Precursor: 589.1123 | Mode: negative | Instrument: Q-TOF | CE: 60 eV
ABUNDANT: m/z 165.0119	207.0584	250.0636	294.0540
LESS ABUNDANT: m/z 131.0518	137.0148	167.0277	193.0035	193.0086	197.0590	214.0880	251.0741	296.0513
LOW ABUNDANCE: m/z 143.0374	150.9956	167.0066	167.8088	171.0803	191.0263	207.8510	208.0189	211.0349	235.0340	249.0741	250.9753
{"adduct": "[2M-H]-", "neutral_mass": "295.0611", "formula": "C14H14ClNO4", "precursor_ion": "C28H27Cl2N2O8-", "smiles": "Cc1c(C(=O)NC(C)(C)C(=O)O)oc2c(Cl)cccc12", "name": "2-[(7-chloro-3-methyl-1-benzofuran-2-yl)formamido]-2-methylpropanoic acid"}
